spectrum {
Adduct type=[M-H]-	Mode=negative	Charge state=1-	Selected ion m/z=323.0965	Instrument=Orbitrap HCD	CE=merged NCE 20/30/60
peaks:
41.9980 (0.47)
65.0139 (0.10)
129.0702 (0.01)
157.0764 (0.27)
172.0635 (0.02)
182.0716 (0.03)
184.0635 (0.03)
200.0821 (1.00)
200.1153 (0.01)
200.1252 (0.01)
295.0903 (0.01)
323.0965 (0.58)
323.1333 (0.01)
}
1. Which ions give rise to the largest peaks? 200.0821 C11H10N3O-; 184.0635 C11H8N2O-; 157.0764 C10H9N2-; 65.0139 C3HN2-; 41.9980 CNO-
2. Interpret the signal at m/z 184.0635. C11H8N2O-
3. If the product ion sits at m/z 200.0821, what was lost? C6H5NS
4. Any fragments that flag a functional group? 41.9980 = cyanate
5. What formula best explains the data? C17H16N4OS
6. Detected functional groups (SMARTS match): amide; benzene ring; thiophene; pyrazole
7. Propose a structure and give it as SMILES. Cc1ccc(-c2cc(C(=O)NN=Cc3sccc3C)[nH]n2)cc1
